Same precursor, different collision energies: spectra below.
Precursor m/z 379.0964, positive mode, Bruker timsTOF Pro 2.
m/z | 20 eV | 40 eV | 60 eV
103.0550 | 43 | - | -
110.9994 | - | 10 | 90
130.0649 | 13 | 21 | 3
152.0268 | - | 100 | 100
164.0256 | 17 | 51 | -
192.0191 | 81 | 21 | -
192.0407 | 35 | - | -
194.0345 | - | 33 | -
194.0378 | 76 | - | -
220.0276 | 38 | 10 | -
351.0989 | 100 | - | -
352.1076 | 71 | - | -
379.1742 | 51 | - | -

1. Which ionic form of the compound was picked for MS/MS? [M+H-NH3]+
2. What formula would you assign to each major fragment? 220.0276 C10H7ClN3O+, 194.0345 C11H4N3O+, 130.0649 C9H8N+, 110.9994 C6H4Cl+, 103.0550 C8H7+
3. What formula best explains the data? C20H18ClN5O2
4. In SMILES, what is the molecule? Cc1c(C(=O)N2Cc3ccccc3CC2C(N)=O)nnn1-c1cccc(Cl)c1
5. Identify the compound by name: (3S)-2-[1-(3-chlorophenyl)-5-methyl-1H-1,2,3-triazole-4-carbonyl]-1,2,3,4-tetrahydroisoquinoline-3-carboxamide
